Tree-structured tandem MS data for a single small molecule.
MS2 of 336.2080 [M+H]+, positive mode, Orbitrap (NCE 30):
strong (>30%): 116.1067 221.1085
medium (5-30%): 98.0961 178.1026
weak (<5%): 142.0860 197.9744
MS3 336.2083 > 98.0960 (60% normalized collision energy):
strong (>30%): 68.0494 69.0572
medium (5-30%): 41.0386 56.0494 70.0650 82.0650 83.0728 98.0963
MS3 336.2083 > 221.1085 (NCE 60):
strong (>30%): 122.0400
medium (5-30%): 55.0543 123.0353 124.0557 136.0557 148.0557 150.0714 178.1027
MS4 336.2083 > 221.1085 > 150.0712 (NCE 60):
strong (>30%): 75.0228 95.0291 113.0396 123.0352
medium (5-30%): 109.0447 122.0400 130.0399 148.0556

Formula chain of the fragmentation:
C18H27FN3O2+ -(C12H15FN2O2)-> C6H12N+
C18H27FN3O2+ -(C6H13NO)-> C12H14FN2O+ -(C3H5NO)-> C9H9FN+
Formula: C18H26FN3O2. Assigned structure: CC(O)C1CCN(C(=O)NC2CCCN(c3ccccc3F)C2)C1.
